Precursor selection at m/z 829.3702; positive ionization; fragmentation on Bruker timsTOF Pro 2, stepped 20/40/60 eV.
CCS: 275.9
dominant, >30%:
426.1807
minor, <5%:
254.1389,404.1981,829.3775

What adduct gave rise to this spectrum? [2M+Na]+
Elemental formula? C21H26FN3O4
